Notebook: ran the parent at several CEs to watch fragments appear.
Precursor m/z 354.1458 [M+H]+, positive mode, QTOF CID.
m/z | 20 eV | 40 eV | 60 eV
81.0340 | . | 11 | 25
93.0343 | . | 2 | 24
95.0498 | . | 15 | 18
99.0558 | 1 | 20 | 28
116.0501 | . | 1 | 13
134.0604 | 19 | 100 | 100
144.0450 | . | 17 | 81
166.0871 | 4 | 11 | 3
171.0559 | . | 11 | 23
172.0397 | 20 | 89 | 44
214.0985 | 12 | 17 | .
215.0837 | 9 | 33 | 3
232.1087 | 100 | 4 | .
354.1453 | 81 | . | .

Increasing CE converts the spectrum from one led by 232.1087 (C12H14N3O2+) to one led by 134.0604 (C8H8NO+).
Question: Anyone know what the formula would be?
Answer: C19H19N3O4
Question: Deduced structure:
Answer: O=C1NCCN(C(=O)CCc2ccoc2)C1Cc1nc2ccccc2o1
